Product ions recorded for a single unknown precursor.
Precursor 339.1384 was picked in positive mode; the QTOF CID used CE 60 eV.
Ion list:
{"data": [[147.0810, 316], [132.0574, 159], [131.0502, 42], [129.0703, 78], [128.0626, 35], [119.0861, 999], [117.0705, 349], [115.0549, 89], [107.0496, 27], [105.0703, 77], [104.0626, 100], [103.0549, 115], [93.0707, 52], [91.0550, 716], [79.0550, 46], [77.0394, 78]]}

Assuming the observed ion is [M+H]+, M is 339.1384 - 1.0073 = 338.1311 Da.
Note: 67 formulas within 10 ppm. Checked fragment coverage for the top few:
C17H18N6S -0.7 ppm, 100%
C24H18O2 +1.3 ppm, 100%
C16H22N2O4S +3.2 ppm, 100%
C16H22N2O4S and C24H18O2 explain the fragments about equally well. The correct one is C16H22N2O4S (+3.2 ppm, RDBE 7).
My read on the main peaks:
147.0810 C10H11O+, loss of C6H12N2O3S
132.0574 C9H8O+, loss of C7H15N2O3S
119.0861 C9H11+, loss of C7H12N2O4S
117.0705 C9H9+, loss of C7H14N2O4S
104.0626 C8H8+, loss of C8H15N2O4S
103.0549 C8H7+, loss of C8H16N2O4S
91.0550 C7H7+, loss of C9H16N2O4S; benzyl/tropylium
Spectrum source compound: Cc1cccc2c1OCCC2NC(=O)N1CCC(S(C)(=O)=O)C1, C16H22N2O4S.
